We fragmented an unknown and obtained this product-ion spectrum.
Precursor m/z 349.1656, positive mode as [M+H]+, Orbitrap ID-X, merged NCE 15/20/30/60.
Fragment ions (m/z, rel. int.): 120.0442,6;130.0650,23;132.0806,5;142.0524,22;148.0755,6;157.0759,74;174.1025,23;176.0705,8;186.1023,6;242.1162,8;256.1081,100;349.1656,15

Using [M+H]+, the arithmetic 349.1656 - 1.0073 gives 348.1583 Da for M.
Exam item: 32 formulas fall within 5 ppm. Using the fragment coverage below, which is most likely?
C10H18F2N10O2 +0.3 ppm, 74%
C20H20N4O2 -0.9 ppm, 100%
C13H20N10S -2.8 ppm, 90%
C17H21FN4O3 -4.2 ppm, 100%
Candidate C20H20N4O2 preferred (-0.9 ppm, RDBE 13); candidates such as C17H21FN4O3 achieve the same coverage only with more heteroatom kinds.
Major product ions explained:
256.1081 C14H14N3O2+, loss of C6H7N
176.0705 C10H10NO2+, loss of C10H11N3
174.1025 C10H12N3+, loss of C10H9NO2
157.0759 C10H9N2+, loss of C10H12N2O2
148.0755 C9H10NO+, loss of C11H11N3O
142.0524 C9H6N2+, loss of C11H15N2O2
130.0650 C9H8N+, loss of C11H13N3O2; indolylmethyl (quinolinium)
Fragment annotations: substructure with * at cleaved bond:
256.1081 *C(=O)CCC(=O)NN=Cc1c(C)[nH]c2ccccc12
176.0705 *C(=O)CCC(=O)Nc1ccccc1
174.1025 *NN=Cc1c(C)[nH]c2ccccc12
157.0759 *N=Cc1c(C)[nH]c2ccccc12
Matched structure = 4-{2-[(2-methyl-1H-indol-3-yl)methylene]hydrazino}-4-oxo-N-phenylbutanamide, C20H20N4O2, Cc1[nH]c2ccccc2c1C=NNC(=O)CCC(=O)Nc1ccccc1
